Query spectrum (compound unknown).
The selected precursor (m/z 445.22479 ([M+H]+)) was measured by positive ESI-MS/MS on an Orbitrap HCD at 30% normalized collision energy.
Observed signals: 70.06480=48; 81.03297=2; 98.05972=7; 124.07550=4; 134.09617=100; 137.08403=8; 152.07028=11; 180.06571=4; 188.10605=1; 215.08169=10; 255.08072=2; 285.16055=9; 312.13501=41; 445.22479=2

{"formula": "C26H28N4O3", "name": "1-(3,4-DIMETHYLPHENYL)-4-{2-[3-(4-METHYLPHENYL)-1,2,4-OXADIAZOL-5-YL]PYRROLIDINE-1-CARBONYL}PYRROLIDIN-2-ONE", "smiles": "Cc1ccc(-c2noc(C3CCCN3C(=O)C3CC(=O)N(c4ccc(C)c(C)c4)C3)n2)cc1"}
